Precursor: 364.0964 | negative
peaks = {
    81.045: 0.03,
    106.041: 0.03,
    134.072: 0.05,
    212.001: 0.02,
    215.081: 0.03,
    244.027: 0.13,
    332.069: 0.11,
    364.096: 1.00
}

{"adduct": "[M-H]-", "formula": "C16H19N3O5S", "fragments": "332.069 C15H14N3O4S-; 244.027 C9H10NO5S-; 134.072 C7H8N3-; 106.041 C5H4N3-", "smiles": "COC(=O)c1ccc(OC)c(S(=O)(=O)NC2CCn3nccc3C2)c1", "instrument": "Orbitrap ID-X", "collision_energy": "NCE 20%"}
